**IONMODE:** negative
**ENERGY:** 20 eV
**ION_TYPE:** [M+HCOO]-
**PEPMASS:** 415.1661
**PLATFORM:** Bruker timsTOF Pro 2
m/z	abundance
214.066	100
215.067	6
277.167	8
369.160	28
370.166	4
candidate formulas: C16H32ClFN2S2 (-0.1 ppm), C16H23F5N2O2 (-0.2 ppm), C16H26N4O4S (+1.1 ppm), C15H31ClN2O4S (-3.8 ppm), C18H24F2N2O4 (-6.8 ppm); 71 CHNOPSFCl formulas within 10 ppm
formula: C16H26N4O4S
smiles: Cn1cc(C2CS(=O)(=O)CCN2C(=O)NCCOC2CCCC2)cn1
name: N-[2-(cyclopentyloxy)ethyl]-3-(1-methyl-1H-pyrazol-4-yl)-1,1-dioxo-1lambda6-thiomorpholine-4-carboxamide
